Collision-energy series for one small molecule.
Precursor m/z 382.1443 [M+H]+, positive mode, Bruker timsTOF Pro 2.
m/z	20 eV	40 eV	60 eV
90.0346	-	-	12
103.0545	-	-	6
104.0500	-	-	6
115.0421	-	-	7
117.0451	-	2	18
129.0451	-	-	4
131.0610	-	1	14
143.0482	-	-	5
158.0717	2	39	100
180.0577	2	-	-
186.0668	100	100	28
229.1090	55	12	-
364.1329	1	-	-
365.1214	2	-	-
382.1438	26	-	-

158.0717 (C9H8N3+) becomes the base peak at high energy, while 186.0668 (C10H8N3O+) holds that role at low energy.
Q: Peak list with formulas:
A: 229.1090 C12H13N4O+; 186.0668 C10H8N3O+; 158.0717 C9H8N3+; 131.0610 C8H7N2+; 90.0346 C6H4N+
Q: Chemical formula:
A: C20H20ClN5O
Q: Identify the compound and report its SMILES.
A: Cn1cnc(-c2ccc(C(=O)N3CCNCC3c3ccccc3Cl)cc2)n1
